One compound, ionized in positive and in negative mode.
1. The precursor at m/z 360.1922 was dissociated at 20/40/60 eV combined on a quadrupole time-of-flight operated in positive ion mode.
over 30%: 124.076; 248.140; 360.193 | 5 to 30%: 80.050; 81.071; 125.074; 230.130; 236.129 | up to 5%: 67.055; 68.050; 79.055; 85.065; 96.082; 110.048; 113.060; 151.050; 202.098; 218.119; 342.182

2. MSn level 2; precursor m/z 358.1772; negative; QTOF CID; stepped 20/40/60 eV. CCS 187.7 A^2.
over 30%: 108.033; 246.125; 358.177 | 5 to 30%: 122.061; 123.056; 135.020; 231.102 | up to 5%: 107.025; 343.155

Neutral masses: 359.1849 from 360.1922 as [M+H]+; 359.1845 from 358.1772 as [M-H]-.
1. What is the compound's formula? C19H25N3O4
2. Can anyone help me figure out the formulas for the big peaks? from the [M+H]+ precursor, 248.140 C13H18N3O2+, 236.129 C13H18NO3+, 230.130 C13H16N3O+, 124.076 C7H10NO+, 80.050 C5H6N+
3. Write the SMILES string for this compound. C1CC2C(C(=O)Nc3ccc(OC)nc3)CC1N2C(=O)C1CCOCC1
